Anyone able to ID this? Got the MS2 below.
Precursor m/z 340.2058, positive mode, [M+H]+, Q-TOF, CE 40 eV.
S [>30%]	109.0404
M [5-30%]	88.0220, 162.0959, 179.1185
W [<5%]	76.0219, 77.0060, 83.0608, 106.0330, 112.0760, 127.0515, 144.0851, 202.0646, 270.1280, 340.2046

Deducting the [M+H]+ adduct from the precursor gives 340.2058 - 1.0073 = 339.1985 Da.
27 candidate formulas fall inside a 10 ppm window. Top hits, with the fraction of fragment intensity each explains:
C17H29N3O2S +1.4 ppm, 100%
C14H30FN3O3S -2.0 ppm, 99%
C15H34NO3PS -3.5 ppm, 98%
Fragment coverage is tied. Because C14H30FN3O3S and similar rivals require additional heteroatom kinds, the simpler C17H29N3O2S is chosen (+1.4 ppm; RDBE 5).
My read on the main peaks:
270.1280 C12H20N3O2S+, loss of C5H10
179.1185 C10H15N2O+, loss of C7H15NOS
162.0959 C7H16NOS+, loss of C10H14N2O
109.0404 C5H5N2O+, loss of C12H25NOS
106.0330 C3H8NOS+, loss of C14H22N2O
88.0220 C3H6NS+, loss of C14H24N2O2
Candidate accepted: C1(C)(C)CCN(C(=O)c2cnn(C(CC)CC)c2C)CCS1=O, C17H29N3O2S.
